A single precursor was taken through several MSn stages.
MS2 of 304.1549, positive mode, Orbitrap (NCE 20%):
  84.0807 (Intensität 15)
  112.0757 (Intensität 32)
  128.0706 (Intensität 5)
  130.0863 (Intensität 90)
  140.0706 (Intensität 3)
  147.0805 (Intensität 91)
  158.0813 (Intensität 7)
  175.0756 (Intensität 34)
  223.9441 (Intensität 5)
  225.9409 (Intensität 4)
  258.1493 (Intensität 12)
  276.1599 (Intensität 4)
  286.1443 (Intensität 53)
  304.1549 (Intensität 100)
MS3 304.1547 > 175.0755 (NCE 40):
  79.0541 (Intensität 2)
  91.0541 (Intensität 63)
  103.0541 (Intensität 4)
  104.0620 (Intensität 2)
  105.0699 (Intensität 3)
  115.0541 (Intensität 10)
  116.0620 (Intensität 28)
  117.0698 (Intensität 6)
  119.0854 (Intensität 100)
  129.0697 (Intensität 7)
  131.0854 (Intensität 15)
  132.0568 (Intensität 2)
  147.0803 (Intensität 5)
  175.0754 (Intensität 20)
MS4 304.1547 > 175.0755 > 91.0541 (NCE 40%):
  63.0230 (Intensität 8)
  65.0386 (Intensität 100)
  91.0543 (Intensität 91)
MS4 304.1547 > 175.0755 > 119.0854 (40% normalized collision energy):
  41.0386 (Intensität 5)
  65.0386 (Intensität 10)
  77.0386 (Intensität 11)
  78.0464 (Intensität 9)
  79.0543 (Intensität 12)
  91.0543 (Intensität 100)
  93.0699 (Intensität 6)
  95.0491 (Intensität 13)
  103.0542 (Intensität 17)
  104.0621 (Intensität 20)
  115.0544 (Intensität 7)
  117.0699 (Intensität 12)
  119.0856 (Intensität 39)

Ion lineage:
C17H22NO4+ -(C6H11NO2)-> C11H11O2+ -(C4H4O2)-> C7H7+
C17H22NO4+ -(C6H11NO2)-> C11H11O2+ -(C2O2)-> C9H11+
What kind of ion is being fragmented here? [M+H]+
What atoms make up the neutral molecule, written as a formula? C17H21NO4
Give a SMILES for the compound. Cc1cc2c(cc1C)OC(C(=O)N1CCCC(C(=O)O)C1)C2
